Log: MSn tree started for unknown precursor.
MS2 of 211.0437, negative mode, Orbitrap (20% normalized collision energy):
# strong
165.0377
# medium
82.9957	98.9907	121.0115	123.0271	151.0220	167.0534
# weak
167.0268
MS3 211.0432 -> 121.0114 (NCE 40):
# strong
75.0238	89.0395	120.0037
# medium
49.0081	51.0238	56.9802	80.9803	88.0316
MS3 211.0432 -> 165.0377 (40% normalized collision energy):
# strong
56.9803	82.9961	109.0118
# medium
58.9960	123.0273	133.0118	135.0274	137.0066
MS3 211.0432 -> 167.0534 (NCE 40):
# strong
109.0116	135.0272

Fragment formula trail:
C10H11O3S- -(C3H6O3)-> C7H5S-
C10H11O3S- -(CH2O2)-> C9H9OS-
C10H11O3S- -(CO2)-> C9H11OS-
- Which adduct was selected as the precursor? [M-H]-
- Molecular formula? C10H12O3S
- Annotation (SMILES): O=C(O)C1(c2cccs2)CCOCC1
